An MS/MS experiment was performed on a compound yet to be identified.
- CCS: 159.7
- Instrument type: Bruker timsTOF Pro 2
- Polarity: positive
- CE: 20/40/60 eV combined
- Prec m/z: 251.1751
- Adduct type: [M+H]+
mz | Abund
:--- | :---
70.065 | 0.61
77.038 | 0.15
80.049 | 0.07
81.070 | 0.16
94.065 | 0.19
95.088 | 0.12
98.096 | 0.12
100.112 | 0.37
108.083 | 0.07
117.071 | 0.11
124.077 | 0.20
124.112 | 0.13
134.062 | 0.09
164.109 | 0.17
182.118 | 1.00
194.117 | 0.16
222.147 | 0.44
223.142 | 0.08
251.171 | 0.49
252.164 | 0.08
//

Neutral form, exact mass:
250.1681
Formula, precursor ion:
C14H23N2O2+
Which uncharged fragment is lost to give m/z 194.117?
C3H7N
Are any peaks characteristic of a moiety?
70.065 = pyrrolinium (proline/pyrrolidine immonium)
Which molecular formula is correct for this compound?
C14H22N2O2
SMILES:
C=C(C)CN(CC)C(=O)C1CC(=O)N(C2CC2)C1
